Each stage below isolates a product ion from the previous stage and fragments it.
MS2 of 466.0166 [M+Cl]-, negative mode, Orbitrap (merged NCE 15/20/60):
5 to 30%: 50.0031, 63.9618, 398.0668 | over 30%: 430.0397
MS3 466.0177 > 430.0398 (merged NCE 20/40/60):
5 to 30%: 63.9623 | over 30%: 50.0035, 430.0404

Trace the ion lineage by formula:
C17H19Cl3N3O4S- -(ClH)-> C17H18Cl2N3O4S-
formula: C17H19Cl2N3O4S
smiles: O=c1c(Cl)c(Cl)cnn1-c1ccc(S(=O)(=O)NC2CCC(CO)CC2)cc1
